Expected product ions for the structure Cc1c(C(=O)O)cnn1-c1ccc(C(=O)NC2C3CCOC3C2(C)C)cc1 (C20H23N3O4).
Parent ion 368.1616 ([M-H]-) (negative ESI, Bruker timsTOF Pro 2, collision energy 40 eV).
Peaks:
{{92.050, 0.067},{157.077, 0.206},{187.089, 0.038},{189.102, 0.053},{252.115, 0.226},{254.129, 0.125},{259.145, 0.615},{324.170, 1.000}}
